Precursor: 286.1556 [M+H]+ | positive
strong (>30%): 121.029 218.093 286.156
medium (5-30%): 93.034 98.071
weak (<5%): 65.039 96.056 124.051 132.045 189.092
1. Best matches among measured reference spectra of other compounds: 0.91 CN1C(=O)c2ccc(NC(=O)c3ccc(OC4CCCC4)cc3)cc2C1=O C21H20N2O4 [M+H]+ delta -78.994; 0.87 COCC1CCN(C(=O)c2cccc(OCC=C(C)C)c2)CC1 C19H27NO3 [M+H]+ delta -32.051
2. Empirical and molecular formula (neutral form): C16H19N3O2
3. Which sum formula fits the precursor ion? C16H20N3O2+
4. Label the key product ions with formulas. 218.093 C11H12N3O2+, 189.092 C12H13O2+, 121.029 C7H5O2+, 98.071 C4H8N3+, 93.034 C6H5O+, 65.039 C5H5+
5. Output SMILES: Cn1cc(NC(=O)c2ccc(OC3CCCC3)cc2)cn1
6. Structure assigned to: 4-(cyclopentyloxy)-N-(1-methyl-1H-pyrazol-4-yl)benzamide
7. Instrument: Bruker timsTOF Pro 2
8. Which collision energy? stepped 20/40/60 eV
9. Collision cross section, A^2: 182.0
